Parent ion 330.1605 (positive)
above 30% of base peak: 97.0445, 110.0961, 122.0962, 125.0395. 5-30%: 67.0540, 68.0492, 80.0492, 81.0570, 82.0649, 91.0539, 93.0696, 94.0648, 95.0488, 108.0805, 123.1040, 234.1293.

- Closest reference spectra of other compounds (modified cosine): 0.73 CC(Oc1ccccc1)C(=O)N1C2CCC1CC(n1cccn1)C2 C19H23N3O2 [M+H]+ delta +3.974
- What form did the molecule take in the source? [M+H]+
- Candidate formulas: C8H18F3N9O2 (-1.0 ppm), C18H20FN3O2 (-2.2 ppm), C14H29Cl2NO3 (+2.4 ppm), C13H29ClNO4P (+2.9 ppm); 21 CHNOPSFCl formulas within 5 ppm
- Proposed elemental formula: C18H20FN3O2
- Assign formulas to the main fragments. 125.0395 C7H6FO+, 122.0962 C8H12N+, 110.0961 C7H12N+, 97.0445 C6H6F+, 68.0492 C4H6N+
- What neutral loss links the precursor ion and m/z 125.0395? C11H15N3O
- What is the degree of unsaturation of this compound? 10
- What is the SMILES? O=C(COc1ccccc1F)N1C2CCC1CC(n1cccn1)C2
- Which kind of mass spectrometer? Orbitrap ID-X
- CE: 60% (normalized)
